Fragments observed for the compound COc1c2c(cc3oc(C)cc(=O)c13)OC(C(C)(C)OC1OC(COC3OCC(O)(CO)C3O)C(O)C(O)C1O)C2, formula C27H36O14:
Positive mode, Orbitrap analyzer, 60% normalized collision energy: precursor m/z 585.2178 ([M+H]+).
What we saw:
strong (>30%): 219.065 [C12H11O4+] 231.065 [C13H11O4+] 243.065 [C14H11O4+] 273.112 [C16H17O4+] 291.123 [C16H19O5+]
medium (5-30%): 203.070 [C12H11O3+] 205.049 [C11H9O4+] 216.042 [C12H8O4+] 217.050 [C12H9O4+] 241.086 [C15H13O3+] 245.117 [C15H17O3+] 258.089 [C15H14O4+]
